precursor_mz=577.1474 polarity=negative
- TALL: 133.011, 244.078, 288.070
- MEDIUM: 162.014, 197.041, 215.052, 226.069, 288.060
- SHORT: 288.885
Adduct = [2M-H]-
Formula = C15H15NO3S
Fragments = 288.070 C15H14NO3S-; 162.014 C9H6OS-; 133.011 C8H5S-
Groups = carboxylic acid, amide, benzene ring, piperidine, thiophene
Name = 1-(1-benzothiophene-3-carbonyl)piperidine-4-carboxylic acid
Smiles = O=C(O)C1CCN(C(=O)c2csc3ccccc23)CC1
Instrument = Bruker timsTOF Pro 2
Collision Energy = 60 eV
Ccs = 239.4
